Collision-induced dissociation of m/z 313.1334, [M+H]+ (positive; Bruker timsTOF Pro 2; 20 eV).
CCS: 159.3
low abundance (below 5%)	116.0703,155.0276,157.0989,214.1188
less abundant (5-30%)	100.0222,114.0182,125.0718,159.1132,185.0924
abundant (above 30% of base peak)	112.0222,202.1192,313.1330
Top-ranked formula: C13H20N4O3S. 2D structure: COCC(=O)N1CCN(C(=O)NCc2cnc(C)s2)CC1. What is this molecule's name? 4-(2-methoxyacetyl)-N-[(2-methyl-1,3-thiazol-5-yl)methyl]piperazine-1-carboxamide.
